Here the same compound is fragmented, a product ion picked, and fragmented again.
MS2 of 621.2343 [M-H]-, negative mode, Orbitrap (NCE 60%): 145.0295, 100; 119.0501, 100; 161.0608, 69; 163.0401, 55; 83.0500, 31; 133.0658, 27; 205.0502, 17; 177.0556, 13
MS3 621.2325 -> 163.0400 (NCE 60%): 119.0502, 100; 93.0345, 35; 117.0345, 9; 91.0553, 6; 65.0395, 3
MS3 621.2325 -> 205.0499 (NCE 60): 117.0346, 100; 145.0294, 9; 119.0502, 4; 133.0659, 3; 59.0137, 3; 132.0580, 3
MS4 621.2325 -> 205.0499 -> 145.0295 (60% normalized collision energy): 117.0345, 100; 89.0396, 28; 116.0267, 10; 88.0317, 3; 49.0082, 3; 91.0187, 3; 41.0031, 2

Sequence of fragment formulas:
C34H37O11- -(C25H30O8)-> C9H7O3-
C34H37O11- -(C23H28O7)-> C11H9O4- -(C2H4O2)-> C9H5O2-
Formula: C34H38O11. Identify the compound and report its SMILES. O=C(CCc1ccc(O)cc1)CC(CCc1ccc(O)cc1)OC1OC(COC(=O)C=Cc2ccc(O)cc2)C(O)C(O)C1O.
